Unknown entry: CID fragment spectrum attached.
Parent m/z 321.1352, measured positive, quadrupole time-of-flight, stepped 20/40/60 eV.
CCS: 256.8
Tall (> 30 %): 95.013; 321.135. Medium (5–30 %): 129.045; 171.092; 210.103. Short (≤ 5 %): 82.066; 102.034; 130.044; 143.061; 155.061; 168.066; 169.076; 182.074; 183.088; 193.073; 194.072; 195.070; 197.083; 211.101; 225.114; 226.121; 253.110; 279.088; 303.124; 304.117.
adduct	[M+H]+
formula	C18H16N4O2
name	N-[1-(3-cyanophenyl)-5-propyl-1H-pyrazol-4-yl]furan-2-carboxamide
smiles	CCCc1c(NC(=O)c2ccco2)cnn1-c1cccc(C#N)c1
